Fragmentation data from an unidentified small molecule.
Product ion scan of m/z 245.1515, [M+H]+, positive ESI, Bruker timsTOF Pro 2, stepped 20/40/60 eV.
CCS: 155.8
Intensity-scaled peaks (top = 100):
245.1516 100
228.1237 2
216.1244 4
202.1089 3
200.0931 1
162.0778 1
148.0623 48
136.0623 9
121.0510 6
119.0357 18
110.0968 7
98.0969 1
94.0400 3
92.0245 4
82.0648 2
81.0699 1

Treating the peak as [M+H]+ leaves a neutral of 245.1515 - 1.0073 = 244.1442 Da.
Within 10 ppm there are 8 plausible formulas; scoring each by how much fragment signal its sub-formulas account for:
C9H17FN6O -2.3 ppm, 11%
C12H16N6 +2.4 ppm, 97%
C11H21ClN4 -5.1 ppm, 9%
C11H20N2O4 +7.8 ppm, 17%
Consensus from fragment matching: C12H16N6 (+2.4 ppm error, RDBE 8).
Reading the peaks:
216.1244 C11H14N5+, loss of CH3N
148.0623 C6H6N5+, loss of C6H11N
136.0623 C5H6N5+, loss of C7H11N; protonated adenine
121.0510 C5H5N4+, loss of C7H12N2
119.0357 C5H3N4+, loss of C7H14N2
110.0968 C7H12N+, loss of C5H5N5
Fragmentation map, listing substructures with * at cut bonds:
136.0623 *N(*)c1ncnc2nc[nH]c12
121.0510 *c1ncnc2nc[nH]c12
119.0357 *c1ncnc2nc[nH]c12
110.0968 *CCC1(C*)CCNC1
Correct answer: c1nc(N2CCC3(CCNC3)C2)c2[nH]cnc2n1 with formula C12H16N6
